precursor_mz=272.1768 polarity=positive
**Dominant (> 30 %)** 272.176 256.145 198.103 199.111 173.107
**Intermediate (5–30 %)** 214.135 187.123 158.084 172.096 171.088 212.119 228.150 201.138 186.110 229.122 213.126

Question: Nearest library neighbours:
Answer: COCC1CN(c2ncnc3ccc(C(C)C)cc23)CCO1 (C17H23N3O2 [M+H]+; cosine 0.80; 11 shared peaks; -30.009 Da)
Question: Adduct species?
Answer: [M+H]+
Question: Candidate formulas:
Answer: C15H26ClNO (-2.8 ppm), C8H23ClFN7 (+2.9 ppm), C16H21N3O (+3.9 ppm), C10H23F2N3O3 (-4.5 ppm), C11H21F4N3 (+8.7 ppm); 9 CHNOPSFCl formulas within 10 ppm
Question: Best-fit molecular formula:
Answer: C16H21N3O
Question: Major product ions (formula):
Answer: 256.145 C15H18N3O+, 229.122 C13H15N3O+, 228.150 C14H18N3+, 214.135 C13H16N3+, 212.119 C13H14N3+, 198.103 C12H12N3+, 173.107 C11H13N2+, 158.084 C10H10N2+
Question: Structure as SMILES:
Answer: CC1CN(c2ncnc3ccc(C(C)C)cc23)CCO1
Question: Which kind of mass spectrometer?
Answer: Bruker timsTOF Pro 2
Question: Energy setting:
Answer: 40 eV
